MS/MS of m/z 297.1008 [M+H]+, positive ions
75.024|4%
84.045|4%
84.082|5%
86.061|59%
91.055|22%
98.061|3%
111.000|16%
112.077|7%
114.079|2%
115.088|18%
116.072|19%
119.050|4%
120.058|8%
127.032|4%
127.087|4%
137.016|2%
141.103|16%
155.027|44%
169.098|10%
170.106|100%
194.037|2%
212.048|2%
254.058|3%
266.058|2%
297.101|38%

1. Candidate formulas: C11H18ClFN2O4 (-1.3 ppm), C14H17ClN2O3 (+2.5 ppm), C12H21FO3S2 (+6.4 ppm), C13H14F2N4S (+9.5 ppm); 42 CHNOPSFCl formulas within 10 ppm
2. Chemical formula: C14H17ClN2O3
3. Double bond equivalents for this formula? 7
4. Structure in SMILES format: CNC(=O)C1CN(C(=O)C(C)Oc2ccccc2Cl)C1
5. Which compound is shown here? 1-[2-(2-chlorophenoxy)propanoyl]-N-methylazetidine-3-carboxamide
6. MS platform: Bruker timsTOF Pro 2
7. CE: 20/40/60 eV combined
8. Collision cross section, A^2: 167.0
